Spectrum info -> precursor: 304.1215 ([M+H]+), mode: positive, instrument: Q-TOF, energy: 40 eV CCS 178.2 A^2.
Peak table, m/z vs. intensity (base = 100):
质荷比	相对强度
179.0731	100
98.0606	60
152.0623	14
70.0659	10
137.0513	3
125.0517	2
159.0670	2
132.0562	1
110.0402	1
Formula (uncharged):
C14H14FN5O2
Give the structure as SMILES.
O=C1CCCC(C(=O)Nc2ccc(-c3nc[nH]n3)cc2F)N1
